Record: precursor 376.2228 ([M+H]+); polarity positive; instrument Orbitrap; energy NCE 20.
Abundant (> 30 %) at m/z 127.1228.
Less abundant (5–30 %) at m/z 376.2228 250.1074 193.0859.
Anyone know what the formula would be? C20H29N3O4
Interpreted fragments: 250.1074 C13H16NO4+, 193.0859 C11H13O3+, 127.1228 C7H15N2+
In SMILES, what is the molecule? CCOc1ccc(C(=O)NCC(=O)N2CCN3CCCC3C2)cc1OCC
